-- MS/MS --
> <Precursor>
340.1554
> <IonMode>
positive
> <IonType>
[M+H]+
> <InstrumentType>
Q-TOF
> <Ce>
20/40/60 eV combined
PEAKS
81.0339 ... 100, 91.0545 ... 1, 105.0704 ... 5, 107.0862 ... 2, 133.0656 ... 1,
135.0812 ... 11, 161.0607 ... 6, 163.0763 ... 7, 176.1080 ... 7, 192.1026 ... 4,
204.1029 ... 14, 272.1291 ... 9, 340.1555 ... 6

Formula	C20H21NO4
Name	2-(3,4-dimethylphenoxy)-N,N-bis[(furan-2-yl)methyl]acetamide
Smiles	Cc1ccc(OCC(=O)N(Cc2ccco2)Cc2ccco2)cc1C
